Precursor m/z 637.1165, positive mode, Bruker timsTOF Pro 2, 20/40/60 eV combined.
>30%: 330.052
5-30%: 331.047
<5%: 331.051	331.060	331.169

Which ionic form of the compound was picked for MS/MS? [2M+Na]+. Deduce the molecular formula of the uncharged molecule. C13H13N3O4S. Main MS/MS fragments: 330.052 C13H13N3NaO4S+.
